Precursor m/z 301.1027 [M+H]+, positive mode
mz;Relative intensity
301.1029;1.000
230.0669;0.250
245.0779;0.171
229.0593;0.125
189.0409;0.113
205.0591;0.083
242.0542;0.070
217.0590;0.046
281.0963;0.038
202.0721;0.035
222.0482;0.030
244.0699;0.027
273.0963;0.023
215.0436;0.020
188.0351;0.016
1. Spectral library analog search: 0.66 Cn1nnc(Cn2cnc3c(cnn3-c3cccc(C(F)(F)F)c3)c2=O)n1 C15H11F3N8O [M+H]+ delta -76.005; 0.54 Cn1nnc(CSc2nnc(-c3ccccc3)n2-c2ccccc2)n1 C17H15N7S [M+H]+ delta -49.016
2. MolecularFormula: C11H11F3N6O
3. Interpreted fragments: 281.0963 C11H11F2N6O+; 245.0779 C8H8F3N6+; 217.0590 C9H8F3N2O+; 205.0591 C8H8F3N2O+; 202.0721 C9H8N5O+
4. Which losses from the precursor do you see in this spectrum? FH (hydrogen fluoride) to 281.0963
5. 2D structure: Cn1nnc(Cn2nc(C3CC3)cc(C(F)(F)F)c2=O)n1
6. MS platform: Bruker timsTOF Pro 2
7. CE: 20 eV
8. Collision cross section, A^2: 162.5
